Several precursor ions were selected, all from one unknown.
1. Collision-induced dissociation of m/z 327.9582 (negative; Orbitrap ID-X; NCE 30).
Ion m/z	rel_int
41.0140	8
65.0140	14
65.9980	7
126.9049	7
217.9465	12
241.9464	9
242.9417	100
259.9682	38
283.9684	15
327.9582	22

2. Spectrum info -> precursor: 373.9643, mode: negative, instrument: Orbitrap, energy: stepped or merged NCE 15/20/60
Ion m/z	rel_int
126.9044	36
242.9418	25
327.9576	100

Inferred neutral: 328.9655 from 327.9582 as [M-H]-; 328.9661 from 373.9643 as [M+HCOO]-
1. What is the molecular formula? C10H8IN3O2
2. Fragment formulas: from the [M-H]- precursor, 283.9684 C9H7IN3-; 126.9049 I-; 65.0140 C3HN2-
3. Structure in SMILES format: c1c(Oc2ccc(I)cc2)nc(N)[nH]c1=O
4. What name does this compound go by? 2-amino-6-(4-iodophenoxy)-4-pyrimidinol
